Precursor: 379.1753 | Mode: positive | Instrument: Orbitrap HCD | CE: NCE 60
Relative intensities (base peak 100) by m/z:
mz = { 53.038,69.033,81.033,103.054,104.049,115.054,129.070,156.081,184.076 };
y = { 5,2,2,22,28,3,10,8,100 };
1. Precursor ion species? [M+NH4]+
2. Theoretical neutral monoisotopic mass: 361.1426
3. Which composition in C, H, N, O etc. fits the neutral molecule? C21H19N3O3
4. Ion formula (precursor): C21H23N4O3+
5. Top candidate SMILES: CNC(=O)c1cccc(NC(=O)c2nc(-c3ccccc3)oc2C2CC2)c1
